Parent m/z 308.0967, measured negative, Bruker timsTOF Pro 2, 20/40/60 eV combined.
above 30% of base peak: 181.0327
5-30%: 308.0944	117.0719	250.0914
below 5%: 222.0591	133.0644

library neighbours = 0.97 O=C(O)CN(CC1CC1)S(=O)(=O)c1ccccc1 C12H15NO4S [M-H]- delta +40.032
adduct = [M-H]-
neutral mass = 309.1035
candidate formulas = C15H19NO4S (+1.6 ppm), C13H21F2NOS2 (+2.3 ppm), C16H15N5S (-2.7 ppm); 42 CHNOPSFCl formulas within 10 ppm
formula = C15H19NO4S
fragments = 250.0914 C13H16NO2S-, 181.0327 C9H9O2S-, 117.0719 C9H9-
smiles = O=C(O)CN(C1CCC1)S(=O)(=O)c1ccc2c(c1)CCC2
